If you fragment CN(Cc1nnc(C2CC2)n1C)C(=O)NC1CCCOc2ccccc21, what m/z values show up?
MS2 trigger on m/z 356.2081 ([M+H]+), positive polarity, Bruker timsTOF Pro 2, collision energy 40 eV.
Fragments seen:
91.0543	11
107.0494	3
119.0860	5
124.0874	100
136.0876	32
147.0810	23
167.1299	18
210.1356	6
